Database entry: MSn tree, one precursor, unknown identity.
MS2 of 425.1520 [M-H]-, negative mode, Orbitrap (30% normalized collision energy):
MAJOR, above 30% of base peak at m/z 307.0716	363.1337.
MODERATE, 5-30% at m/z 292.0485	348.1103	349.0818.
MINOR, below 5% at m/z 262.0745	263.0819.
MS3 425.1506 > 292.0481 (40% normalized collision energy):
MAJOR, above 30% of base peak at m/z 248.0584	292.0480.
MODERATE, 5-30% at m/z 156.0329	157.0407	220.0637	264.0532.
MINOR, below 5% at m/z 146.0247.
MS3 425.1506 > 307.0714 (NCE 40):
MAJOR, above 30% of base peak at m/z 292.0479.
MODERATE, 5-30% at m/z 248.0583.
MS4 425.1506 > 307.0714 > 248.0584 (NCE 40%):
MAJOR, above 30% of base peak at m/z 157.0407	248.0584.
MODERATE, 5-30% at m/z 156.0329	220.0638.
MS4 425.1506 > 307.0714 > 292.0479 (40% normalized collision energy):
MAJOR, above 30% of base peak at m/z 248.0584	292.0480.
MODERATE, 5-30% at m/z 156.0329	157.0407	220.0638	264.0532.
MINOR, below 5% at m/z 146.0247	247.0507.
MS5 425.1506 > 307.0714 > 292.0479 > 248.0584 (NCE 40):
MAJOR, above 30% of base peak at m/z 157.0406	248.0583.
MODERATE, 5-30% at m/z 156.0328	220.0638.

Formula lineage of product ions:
C23H22FN2O5- -(C6H11FO)-> C17H11N2O4- -(CH3)-> C16H8N2O4- -(CO2)-> C15H8N2O2-
What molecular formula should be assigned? C23H23FN2O5
Structure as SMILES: COc1ccc2c(c1)c(C(=O)Nc1cc(C(=O)OC(C)(C)C)ccc1F)cn2C(C)=O
Compound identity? CBP/p300-IN-1
